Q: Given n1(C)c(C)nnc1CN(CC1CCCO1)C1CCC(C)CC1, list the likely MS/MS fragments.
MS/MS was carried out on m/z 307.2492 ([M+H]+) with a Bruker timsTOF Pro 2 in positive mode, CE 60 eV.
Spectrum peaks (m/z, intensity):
67.055,5 [C5H7+] 68.050,4 [C4H6N+] 70.067,100 [C4H8N+] 80.050,7 [C5H6N+] 81.058,6 [C5H7N+] 83.050,34 [C5H7O+] 84.082,15 [C5H10N+] 85.066,25 [C5H9O+] 86.061,12 86.097,9 [C5H12N+] 94.065,5 [C6H8N+] 96.082,33 [C6H10N+] 97.102,36 [C7H13+] 98.072,13 [C4H8N3+] 114.092,46 [C6H12NO+] 210.185,6 [C13H24NO+]
